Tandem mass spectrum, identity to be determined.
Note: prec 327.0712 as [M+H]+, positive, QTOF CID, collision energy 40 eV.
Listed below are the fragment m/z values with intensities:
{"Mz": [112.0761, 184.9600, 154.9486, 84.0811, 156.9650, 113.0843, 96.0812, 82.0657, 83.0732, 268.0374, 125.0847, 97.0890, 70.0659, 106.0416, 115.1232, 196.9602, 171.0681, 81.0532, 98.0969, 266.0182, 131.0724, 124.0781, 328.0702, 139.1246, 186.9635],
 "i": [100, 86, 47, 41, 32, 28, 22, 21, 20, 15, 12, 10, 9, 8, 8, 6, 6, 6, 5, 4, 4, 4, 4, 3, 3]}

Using [M+H]+, the arithmetic 327.0712 - 1.0073 gives 326.0639 Da for M.
Allowing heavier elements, C14H19BrN2O2 fits at +2.9 ppm (RDBE 6).
Annotated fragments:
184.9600 C7H6BrO+, loss of C7H14N2O
156.9650 C6H6Br+, loss of C8H14N2O2
154.9486 C6H4Br+, loss of C8H16N2O2
113.0843 C6H11NO+, loss of C8H9BrNO
112.0761 C6H10NO+, loss of C8H10BrNO
96.0812 C6H10N+, loss of C8H10BrNO2
84.0811 C5H10N+, loss of C9H10BrNO2
83.0732 C5H9N+, loss of C9H11BrNO2
82.0657 C5H8N+, loss of C9H12BrNO2
Pieces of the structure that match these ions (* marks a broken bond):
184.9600 *COc1cccc(Br)c1
156.9650 *c1cccc(Br)c1
154.9486 *c1cccc(Br)c1
96.0812 *CCC(C*)CNC
The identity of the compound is CNCC1CCN(C(=O)COc2cccc(Br)c2)C1, formula C14H19BrN2O2.
